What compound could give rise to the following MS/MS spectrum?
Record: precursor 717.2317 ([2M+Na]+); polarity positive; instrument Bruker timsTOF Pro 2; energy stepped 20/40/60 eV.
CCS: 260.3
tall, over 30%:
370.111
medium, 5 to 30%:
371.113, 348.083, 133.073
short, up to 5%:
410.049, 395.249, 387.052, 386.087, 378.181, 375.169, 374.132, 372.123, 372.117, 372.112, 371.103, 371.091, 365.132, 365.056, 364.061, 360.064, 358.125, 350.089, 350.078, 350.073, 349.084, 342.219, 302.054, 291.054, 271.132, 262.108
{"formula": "C16H18FN5OS", "rdbe": "10", "groups": "thioether; benzene ring; aryl fluoride", "smiles": "CCCCc1nc(CSc2nnc(-c3ccc(F)cc3)n2C)no1"}
